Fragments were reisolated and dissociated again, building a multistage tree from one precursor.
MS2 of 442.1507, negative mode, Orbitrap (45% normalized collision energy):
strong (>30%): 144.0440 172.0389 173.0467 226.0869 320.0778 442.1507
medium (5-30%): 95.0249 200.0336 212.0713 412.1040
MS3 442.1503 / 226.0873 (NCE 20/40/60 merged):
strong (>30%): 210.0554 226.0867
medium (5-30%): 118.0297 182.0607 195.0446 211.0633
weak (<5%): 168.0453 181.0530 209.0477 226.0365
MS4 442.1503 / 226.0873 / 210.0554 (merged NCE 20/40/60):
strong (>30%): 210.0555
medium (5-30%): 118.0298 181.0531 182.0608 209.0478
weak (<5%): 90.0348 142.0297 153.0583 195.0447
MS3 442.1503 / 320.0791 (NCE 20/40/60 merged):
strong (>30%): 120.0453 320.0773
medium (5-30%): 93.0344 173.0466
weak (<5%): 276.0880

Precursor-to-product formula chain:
C24H20N5O4-, minus C10H8N4O2 gives C14H12NO2-, minus CH4 gives C13H8NO2-
C24H20N5O4-, minus C8H10O gives C16H10N5O3-
{"adduct": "[M-H]-", "formula": "C24H21N5O4", "smiles": "O(C)c1ccc(C(NC(=O)c2cnc(-c3cccnn3)[nH]c2=O)c2ccc(OC)cc2)cc1"}
